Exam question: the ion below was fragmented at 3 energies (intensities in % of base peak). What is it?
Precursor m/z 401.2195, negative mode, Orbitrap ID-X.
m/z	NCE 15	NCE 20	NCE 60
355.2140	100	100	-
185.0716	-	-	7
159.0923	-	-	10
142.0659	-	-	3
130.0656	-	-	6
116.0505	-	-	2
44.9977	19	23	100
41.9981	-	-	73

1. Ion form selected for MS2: [M+HCOO]-
2. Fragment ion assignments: 355.2140 C20H27N4O2-, 159.0923 C10H11N2-, 41.9981 CNO-
3. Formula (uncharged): C20H28N4O2
4. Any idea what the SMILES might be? O=C(NCCc1c[nH]c2ccccc12)N1CCCC1CN1CCOCC1
